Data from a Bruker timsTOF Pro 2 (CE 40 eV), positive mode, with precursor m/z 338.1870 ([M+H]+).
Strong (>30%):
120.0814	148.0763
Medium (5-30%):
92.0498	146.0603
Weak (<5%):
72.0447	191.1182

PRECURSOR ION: C20H24N3O2+
FORMULA: C20H23N3O2
SMILES: CN(C)C(=O)c1ccc2c(c1)CCN2C(=O)CCCc1ccccn1
